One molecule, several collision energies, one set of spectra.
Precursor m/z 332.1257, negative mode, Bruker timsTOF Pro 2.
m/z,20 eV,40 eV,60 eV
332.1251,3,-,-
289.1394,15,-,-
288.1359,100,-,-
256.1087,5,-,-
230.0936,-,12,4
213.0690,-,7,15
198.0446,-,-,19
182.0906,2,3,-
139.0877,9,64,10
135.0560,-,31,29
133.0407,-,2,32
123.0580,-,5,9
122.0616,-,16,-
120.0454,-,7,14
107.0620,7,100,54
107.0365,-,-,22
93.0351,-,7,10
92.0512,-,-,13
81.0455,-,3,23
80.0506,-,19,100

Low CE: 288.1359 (C15H18N3O3-) most intense. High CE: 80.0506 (C5H6N-) most intense.
- Which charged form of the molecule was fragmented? [M-H]-
- Fragment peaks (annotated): 288.1359 C15H18N3O3-, 230.0936 C12H12N3O2-, 213.0690 C12H9N2O2-, 198.0446 C11H6N2O2-, 139.0877 C7H11N2O-, 135.0560 C7H7N2O-, 133.0407 C7H5N2O-, 122.0616 C7H8NO-
- What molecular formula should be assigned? C16H19N3O5
- Any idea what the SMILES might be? COCCn1ncc(C(=O)N2CCc3occc3C2C(=O)O)c1C
